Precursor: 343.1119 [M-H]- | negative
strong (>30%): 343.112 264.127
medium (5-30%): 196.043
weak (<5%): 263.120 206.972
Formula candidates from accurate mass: C18H20N2O3S (-0.8 ppm), C11H26ClN4O2PS (-3.2 ppm), C11H23ClFN4O3P (+3.3 ppm), C15H21FN2O4S (-4.2 ppm); 40 CHNOPSFCl formulas within 5 ppm. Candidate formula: C18H20N2O3S. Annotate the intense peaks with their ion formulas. 264.127 C17H16N2O-; 196.043 C9H10NO2S-. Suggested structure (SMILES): C1CN(S(C)(=O)=O)c2ccc(C(=O)Nc3ccc(CC)cc3)cc21. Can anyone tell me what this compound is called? N-(4-ethylphenyl)-1-(methylsulfonyl)-5-indolinecarboxamide. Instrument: Orbitrap ID-X. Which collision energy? NCE 20%.
